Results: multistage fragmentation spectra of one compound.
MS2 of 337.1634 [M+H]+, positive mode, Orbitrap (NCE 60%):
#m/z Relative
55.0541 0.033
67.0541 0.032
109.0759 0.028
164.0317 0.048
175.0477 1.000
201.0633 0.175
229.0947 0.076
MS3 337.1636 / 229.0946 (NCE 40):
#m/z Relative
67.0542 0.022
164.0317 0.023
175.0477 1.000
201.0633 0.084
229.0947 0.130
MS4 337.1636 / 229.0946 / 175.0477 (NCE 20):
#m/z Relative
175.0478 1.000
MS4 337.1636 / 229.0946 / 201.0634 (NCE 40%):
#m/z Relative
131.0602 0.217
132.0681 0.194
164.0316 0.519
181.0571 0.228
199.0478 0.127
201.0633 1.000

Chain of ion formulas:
C17H20F3N4+, minus C6H8N2 gives C11H12F3N2+, minus C4H6 gives C7H6F3N2+
C17H20F3N4+, minus C6H8N2 gives C11H12F3N2+, minus C2H4 gives C9H8F3N2+
1. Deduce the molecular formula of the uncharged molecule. C17H19F3N4
2. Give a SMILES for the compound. CN(c1ccccn1)C1CCN(c2ccc(C(F)(F)F)cn2)CC1
3. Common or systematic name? N-methyl-N-{1-[5-(trifluoromethyl)pyridin-2-yl]piperidin-4-yl}pyridin-2-amine
